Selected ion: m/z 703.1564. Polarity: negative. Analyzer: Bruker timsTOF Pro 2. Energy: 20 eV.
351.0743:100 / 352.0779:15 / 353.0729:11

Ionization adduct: [2M-H]-. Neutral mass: 352.0826. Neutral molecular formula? C16H17ClN2O5.
